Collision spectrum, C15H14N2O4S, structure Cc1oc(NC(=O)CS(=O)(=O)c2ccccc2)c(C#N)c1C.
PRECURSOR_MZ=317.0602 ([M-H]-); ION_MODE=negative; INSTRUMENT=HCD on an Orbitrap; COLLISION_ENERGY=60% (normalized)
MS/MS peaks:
63.9618|100 O2S-
78.9852|97 CH3O2S-
91.0546|2
155.0163|29
